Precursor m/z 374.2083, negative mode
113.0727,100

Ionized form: [M+HCOO]-
Candidate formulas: C19H27N3O2 (-0.7 ppm), C10H29FN7O2P (-1.0 ppm), C17H26F3N3 (+6.7 ppm); 18 CHNOPSFCl formulas within 10 ppm
Deduce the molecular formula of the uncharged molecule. C19H27N3O2
Annotated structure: Cc1cccc(C2(CNC(=O)N3CCC(C(N)=O)C3)CCCC2)c1
Chemical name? N1-{[1-(3-methylphenyl)cyclopentyl]methyl}pyrrolidine-1,3-dicarboxamide
Instrument: Bruker timsTOF Pro 2
Collision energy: 40 eV
CCS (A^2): 192.3
